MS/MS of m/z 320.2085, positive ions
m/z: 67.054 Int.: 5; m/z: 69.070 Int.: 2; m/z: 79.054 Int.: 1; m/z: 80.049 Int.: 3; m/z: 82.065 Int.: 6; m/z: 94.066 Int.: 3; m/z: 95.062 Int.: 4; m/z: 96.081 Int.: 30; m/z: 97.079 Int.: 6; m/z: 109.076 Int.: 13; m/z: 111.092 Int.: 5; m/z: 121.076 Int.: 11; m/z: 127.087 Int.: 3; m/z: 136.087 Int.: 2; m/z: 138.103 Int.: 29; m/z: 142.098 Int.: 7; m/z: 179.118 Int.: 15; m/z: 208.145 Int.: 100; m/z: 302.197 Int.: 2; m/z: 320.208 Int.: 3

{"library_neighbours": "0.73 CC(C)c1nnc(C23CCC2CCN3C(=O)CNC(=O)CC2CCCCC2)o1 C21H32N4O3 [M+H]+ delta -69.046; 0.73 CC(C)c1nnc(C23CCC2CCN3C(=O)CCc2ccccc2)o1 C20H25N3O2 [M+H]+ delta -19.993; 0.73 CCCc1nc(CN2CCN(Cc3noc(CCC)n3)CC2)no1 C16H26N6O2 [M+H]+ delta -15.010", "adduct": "[M+H]+", "candidate_formulas": "C16H25N5O2 (+1.2 ppm), C13H26FN5O3 (-2.3 ppm), C14H30N3O3P (-3.9 ppm), C16H30FNO2S (+9.7 ppm); 11 CHNOPSFCl formulas within 10 ppm", "formula": "C16H25N5O2", "smiles": "CC(C)c1nc(CNC2(c3noc(C(C)C)n3)CCCC2)no1", "instrument": "Bruker timsTOF Pro 2", "collision_energy": "20/40/60 eV combined", "ccs": "183.7"}
